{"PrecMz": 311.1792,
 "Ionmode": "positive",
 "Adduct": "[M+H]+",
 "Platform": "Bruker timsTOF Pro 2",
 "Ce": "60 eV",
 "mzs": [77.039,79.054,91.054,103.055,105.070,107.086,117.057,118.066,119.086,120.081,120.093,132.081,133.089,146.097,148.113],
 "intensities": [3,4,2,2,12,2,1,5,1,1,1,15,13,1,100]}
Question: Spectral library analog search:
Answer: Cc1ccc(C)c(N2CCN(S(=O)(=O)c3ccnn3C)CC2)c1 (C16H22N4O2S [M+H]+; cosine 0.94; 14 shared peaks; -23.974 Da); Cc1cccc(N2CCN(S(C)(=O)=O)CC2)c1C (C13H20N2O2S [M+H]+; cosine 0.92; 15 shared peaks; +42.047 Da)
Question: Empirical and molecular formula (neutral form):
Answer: C16H26N2O2S
Question: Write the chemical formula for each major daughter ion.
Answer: 148.113 C10H14N+; 133.089 C9H11N+; 132.081 C9H10N+; 118.066 C8H8N+; 105.070 C8H9+
Question: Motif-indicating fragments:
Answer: 77.039 = phenyl
Question: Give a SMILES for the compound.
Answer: CCCCS(=O)(=O)N1CCN(c2cccc(C)c2C)CC1
Question: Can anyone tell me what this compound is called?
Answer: 1-(butane-1-sulfonyl)-4-(2,3-dimethylphenyl)piperazine
